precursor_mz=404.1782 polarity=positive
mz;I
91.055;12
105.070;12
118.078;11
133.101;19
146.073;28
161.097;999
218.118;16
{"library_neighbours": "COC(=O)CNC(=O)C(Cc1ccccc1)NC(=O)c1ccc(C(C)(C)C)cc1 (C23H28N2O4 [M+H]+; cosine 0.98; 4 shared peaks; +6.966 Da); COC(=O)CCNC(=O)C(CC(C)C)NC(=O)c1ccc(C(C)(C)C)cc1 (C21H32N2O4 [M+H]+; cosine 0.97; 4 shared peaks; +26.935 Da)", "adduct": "[M+H]+", "formula": "C21H23F2N3O3", "precursor_ion": "C21H24F2N3O3+", "groups": "amide, benzene ring, aryl fluoride", "smiles": "CC(C)(C)c1ccc(C(=O)NCC(=O)NCC(=O)Nc2ccc(F)c(F)c2)cc1", "instrument": "Bruker timsTOF Pro 2", "collision_energy": "40 eV", "ccs": "213.5"}
